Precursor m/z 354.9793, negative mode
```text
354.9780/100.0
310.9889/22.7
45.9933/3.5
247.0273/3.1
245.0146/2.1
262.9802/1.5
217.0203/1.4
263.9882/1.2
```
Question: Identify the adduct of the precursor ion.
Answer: [M-H]-
Question: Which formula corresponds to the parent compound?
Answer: C13H9ClN2O6S
Question: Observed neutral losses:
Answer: CO2 (carbon dioxide) to 310.9889
Question: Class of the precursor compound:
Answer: Benzene and substituted derivatives / Sulfanilides
Question: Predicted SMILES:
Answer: O=C(O)c1ccccc1NS(=O)(=O)c1ccc(Cl)c([N+](=O)[O-])c1
Question: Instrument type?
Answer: Orbitrap ID-X
Question: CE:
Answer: NCE 20
